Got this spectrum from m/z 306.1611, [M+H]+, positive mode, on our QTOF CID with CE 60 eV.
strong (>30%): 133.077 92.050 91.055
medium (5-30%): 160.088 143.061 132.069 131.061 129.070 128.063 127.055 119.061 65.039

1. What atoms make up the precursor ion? C19H20N3O+
2. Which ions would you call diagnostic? 91.055 = benzyl/tropylium
3. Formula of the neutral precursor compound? C19H19N3O
4. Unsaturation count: 12
5. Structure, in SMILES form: O=C(CCCc1ccccc1)Nc1ccccc1-n1cccn1
6. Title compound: 4-phenyl-N-[2-(1H-pyrazol-1-yl)phenyl]butanamide
